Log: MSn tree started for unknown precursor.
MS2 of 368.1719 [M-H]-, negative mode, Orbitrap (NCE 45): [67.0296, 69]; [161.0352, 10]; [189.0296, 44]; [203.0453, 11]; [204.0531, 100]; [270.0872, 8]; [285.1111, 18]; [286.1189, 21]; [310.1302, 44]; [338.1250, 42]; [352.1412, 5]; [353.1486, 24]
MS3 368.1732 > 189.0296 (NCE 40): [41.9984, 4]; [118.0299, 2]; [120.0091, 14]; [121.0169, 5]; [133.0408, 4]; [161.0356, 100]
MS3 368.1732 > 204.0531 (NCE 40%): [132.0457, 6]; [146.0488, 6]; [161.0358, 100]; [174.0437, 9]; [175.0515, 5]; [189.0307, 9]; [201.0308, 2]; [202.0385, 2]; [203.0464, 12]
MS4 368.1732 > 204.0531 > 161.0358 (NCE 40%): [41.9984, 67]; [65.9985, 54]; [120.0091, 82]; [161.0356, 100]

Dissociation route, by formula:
C19H22N5O3- -(C10H17N3)-> C9H5N2O3-
Proposed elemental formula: C19H23N5O3
Report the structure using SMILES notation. COc1cc2nc(CN3CCCC(n4ccnc4)C3)[nH]c(=O)c2cc1OC
